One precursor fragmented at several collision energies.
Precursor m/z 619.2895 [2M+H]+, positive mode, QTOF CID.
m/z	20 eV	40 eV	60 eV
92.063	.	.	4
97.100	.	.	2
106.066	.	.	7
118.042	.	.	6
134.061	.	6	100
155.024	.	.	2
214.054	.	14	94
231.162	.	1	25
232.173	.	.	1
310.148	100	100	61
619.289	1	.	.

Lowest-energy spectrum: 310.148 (C16H24NO3S+) on top. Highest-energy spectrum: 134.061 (C8H8NO+) on top.
{"fragments": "310.148 C16H24NO3S+, 214.054 C9H12NO3S+, 134.061 C8H8NO+", "formula": "C16H23NO3S", "smiles": "CS(=O)(=O)Cc1ccc(C(=O)NC2CCCCCC2)cc1", "name": "N-cycloheptyl-4-(methanesulfonylmethyl)benzamide"}
